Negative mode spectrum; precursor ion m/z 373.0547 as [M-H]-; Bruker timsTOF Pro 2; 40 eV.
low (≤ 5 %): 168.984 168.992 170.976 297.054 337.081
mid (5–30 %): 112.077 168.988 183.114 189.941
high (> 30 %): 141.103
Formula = C16H20Cl2N2O2S
Smiles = CC(=O)N1CCC(NC(=O)CSCc2ccc(Cl)cc2Cl)CC1
